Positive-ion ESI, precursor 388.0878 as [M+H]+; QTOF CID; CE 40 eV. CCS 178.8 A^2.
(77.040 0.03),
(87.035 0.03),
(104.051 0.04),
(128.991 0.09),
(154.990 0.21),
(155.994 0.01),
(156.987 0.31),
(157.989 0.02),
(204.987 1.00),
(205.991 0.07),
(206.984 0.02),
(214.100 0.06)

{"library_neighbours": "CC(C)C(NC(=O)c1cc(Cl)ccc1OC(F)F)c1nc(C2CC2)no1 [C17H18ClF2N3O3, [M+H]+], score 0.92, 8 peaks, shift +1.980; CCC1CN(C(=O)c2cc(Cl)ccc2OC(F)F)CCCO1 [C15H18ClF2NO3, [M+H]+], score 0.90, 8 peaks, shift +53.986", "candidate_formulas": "C16H16ClF2N3O4 (+2.0 ppm), C14H18ClF4N3OS (+2.6 ppm), C9H18F5N5O2S2 (-4.4 ppm), C16H22ClN3O2S2 (-9.5 ppm); 163 CHNOPSFCl formulas within 10 ppm", "formula": "C16H16ClF2N3O4", "fragments": "204.987 C8H4ClF2O2+; 128.991 C6H3ClF+", "smiles": "COC1CC(c2nc(C)no2)N(C(=O)c2cc(Cl)ccc2OC(F)F)C1"}
